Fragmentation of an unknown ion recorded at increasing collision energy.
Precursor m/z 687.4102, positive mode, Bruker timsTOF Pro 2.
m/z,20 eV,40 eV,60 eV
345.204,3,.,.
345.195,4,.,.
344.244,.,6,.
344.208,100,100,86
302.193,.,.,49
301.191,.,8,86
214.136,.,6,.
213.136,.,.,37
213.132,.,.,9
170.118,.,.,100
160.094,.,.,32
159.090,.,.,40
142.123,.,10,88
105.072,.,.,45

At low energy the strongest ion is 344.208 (C18H26N5O2+), but at high energy 170.118 (C9H16NO2+) outgrows it.
Question: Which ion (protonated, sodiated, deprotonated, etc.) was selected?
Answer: [2M+H]+
Question: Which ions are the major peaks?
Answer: 344.208 C18H26N5O2+, 170.118 C9H16NO2+, 142.123 C8H16NO+, 105.072 C8H9+
Question: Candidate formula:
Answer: C18H25N5O2
Question: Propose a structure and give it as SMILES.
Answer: Cc1ccc(Cc2nnn(CC(=O)N3CC(C)OC(C)(C)C3)n2)cc1
